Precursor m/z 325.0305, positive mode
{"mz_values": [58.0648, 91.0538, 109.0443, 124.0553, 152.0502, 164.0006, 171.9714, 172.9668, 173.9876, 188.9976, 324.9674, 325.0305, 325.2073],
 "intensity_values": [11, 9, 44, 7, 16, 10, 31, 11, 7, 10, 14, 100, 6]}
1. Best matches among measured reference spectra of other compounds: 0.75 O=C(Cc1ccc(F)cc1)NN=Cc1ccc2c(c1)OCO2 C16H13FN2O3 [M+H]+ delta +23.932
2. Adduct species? [M+H]+
3. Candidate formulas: C15H11Cl2FN2O (-0.1 ppm), C8H19Cl2N2O3PS (+0.4 ppm), C8H4F4N6O4 (+0.6 ppm), C9H9FN2O10 (-2.8 ppm), C13H15ClF2OS2 (+3.5 ppm); 54 CHNOPSFCl formulas within 5 ppm
4. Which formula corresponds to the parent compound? C15H11Cl2FN2O
5. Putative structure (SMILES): O=C(Cc1ccc(F)cc1)NN=Cc1ccc(Cl)cc1Cl
6. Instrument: Orbitrap ID-X
7. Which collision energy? merged NCE 15/20/60
